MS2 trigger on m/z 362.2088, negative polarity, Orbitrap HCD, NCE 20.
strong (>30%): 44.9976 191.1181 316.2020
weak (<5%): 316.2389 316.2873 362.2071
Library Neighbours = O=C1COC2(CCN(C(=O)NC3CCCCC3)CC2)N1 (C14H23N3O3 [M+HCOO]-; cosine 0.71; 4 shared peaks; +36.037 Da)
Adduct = [M+HCOO]-
Neutral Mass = 317.2103
Candidate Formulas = C18H27N3O2 (+0.9 ppm), C15H28FN3O3 (-2.8 ppm), C13H28ClN7 (+3.5 ppm), C17H32ClNO2 (-4.9 ppm); 8 CHNOPSFCl formulas within 5 ppm
Formula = C18H27N3O2
Fragments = 316.2020 C18H26N3O2-; 191.1181 C11H15N2O-
Name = N-butyl-3-{[(cyclohexylamino)carbonyl]amino}benzamide
Smiles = CCCCNC(=O)c1cccc(NC(=O)NC2CCCCC2)c1
